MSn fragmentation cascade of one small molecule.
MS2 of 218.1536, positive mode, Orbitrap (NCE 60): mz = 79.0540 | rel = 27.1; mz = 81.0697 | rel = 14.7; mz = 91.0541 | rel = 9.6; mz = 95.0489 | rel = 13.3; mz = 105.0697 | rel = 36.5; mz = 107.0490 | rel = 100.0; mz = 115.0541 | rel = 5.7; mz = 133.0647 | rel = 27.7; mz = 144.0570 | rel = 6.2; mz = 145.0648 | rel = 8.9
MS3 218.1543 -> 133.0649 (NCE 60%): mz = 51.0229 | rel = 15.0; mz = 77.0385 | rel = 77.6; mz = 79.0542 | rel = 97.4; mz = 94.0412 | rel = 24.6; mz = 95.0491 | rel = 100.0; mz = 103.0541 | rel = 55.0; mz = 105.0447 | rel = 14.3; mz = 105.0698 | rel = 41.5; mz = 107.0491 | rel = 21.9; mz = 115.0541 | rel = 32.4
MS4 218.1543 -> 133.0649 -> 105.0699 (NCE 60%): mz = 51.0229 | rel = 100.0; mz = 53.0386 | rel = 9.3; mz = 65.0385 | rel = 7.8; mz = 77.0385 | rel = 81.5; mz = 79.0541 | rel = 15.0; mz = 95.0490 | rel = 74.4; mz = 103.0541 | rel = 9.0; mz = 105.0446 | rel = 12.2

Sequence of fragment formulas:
C14H20NO+ -(C5H11N)-> C9H9O+ -(CO)-> C8H9+
1. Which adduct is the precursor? [M+H-H2O]+
2. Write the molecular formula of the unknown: C14H21NO2
3. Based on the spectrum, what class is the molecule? Organooxygen compounds / Alcohols and polyols
4. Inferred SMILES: NCC(c1ccc(O)cc1)C1(O)CCCCC1
